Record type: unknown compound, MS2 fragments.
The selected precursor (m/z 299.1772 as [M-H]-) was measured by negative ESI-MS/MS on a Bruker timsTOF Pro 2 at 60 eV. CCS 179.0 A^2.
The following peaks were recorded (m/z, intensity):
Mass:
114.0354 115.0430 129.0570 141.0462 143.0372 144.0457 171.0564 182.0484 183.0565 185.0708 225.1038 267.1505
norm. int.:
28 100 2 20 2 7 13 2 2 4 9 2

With [M-H]- as the ion type, we get M = 299.1772 + 1.0073 = 300.1845.
Searched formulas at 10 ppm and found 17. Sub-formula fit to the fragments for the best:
C9H26FN6O2P +2.0 ppm, 77%
C18H24N2O2 +2.3 ppm, 96%
C11H21FN8O +7.5 ppm, 61%
Most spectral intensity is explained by C18H24N2O2; it sits at +2.3 ppm with RDBE 8.
Can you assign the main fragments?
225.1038 C14H13N2O-, loss of C4H10O
171.0564 C10H7N2O-, loss of C8H16O
141.0462 C9H5N2-, loss of C9H18O2
115.0430 C8H5N-, loss of C10H18NO2
114.0354 C8H4N-, loss of C10H19NO2
Record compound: [1-(1H-indole-6-carbonyl)-2-(2-methylpropyl)pyrrolidin-2-yl]methanol [C18H24N2O2] CC(C)CC1(CO)CCCN1C(=O)c1ccc2cc[nH]c2c1
